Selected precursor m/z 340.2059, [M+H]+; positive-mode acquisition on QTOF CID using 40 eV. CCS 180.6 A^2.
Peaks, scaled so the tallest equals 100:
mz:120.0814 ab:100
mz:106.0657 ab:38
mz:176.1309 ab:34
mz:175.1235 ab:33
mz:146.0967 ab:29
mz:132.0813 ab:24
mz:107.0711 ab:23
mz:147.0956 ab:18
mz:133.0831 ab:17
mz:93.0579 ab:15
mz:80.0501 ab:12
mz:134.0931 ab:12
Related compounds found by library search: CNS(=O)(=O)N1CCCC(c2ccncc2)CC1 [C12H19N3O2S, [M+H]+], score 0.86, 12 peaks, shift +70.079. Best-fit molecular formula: C17H29N3O2S. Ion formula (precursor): C17H30N3O2S+. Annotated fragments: 176.1309 C11H16N2+; 120.0814 C8H10N+; 106.0657 C7H8N+. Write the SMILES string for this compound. CCCN(CCC)S(=O)(=O)N1CCCC(c2ccncc2)CC1. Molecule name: N,N-dipropyl-4-(pyridin-4-yl)azepane-1-sulfonamide.
